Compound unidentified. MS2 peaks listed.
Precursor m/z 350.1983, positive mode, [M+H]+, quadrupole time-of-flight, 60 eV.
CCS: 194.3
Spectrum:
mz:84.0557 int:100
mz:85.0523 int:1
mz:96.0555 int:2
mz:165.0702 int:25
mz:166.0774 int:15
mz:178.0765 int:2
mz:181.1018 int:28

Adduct [M+H]+ -> M = 350.1983 - 1.0073 = 349.1910 Da
Candidates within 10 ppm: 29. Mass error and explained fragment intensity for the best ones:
C17H24FN5O2 -1.1 ppm, 85%
C20H23N5O +2.2 ppm, 100%
C18H28N3O2P -2.5 ppm, 85%
C12H27N7O3S +4.1 ppm, 100%
C17H27N5OS -7.5 ppm, 85%
Coverage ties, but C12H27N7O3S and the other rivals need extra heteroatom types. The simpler C20H23N5O is right (+2.2 ppm; RDBE 12).
Fragments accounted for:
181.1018 C14H13+, loss of C6H11N5O
166.0774 C13H10+, loss of C7H14N5O
165.0702 C13H9+, loss of C7H15N5O
84.0557 C3H6N3+, loss of C17H18N2O
So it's Cc1cccc(-c2ccc(CNC(=O)N(C)Cc3ncnn3C)cc2)c1, which fits C20H23N5O.
